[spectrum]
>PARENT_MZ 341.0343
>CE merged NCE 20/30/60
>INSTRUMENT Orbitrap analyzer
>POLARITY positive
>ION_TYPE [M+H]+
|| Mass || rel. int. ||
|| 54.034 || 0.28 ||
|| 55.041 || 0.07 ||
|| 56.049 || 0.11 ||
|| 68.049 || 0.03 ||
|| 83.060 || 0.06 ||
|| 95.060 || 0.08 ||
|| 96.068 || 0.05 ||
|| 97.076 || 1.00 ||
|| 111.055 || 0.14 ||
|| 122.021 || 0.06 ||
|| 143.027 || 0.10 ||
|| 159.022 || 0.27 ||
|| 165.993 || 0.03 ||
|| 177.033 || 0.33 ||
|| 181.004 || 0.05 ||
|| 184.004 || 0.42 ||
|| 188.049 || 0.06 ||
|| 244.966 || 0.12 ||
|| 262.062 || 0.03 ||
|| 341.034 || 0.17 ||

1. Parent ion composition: C10H12F3N4O2S2+
2. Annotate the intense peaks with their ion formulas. 244.966 C5H4F3N2O2S2+, 188.049 C6H10N3O2S+, 159.022 C5H7N2O2S+, 143.027 C5H7N2OS+, 97.076 C5H9N2+, 96.068 C5H8N2+, 95.060 C5H7N2+, 83.060 C4H7N2+
3. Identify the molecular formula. C10H11F3N4O2S2
4. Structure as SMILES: s1cc(C(F)(F)F)nc1CNS(=O)(=O)c1c(C)cnn1C
